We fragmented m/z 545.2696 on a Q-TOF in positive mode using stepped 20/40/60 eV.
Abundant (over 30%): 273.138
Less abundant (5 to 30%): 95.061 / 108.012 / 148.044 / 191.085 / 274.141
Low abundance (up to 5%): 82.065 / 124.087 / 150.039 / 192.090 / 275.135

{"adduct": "[2M+H]+", "neutral_mass": "272.1307", "formula": "C11H20N4O2S", "smiles": "CC1CCN(S(=O)(=O)N(C)Cc2cnn(C)c2)C1"}
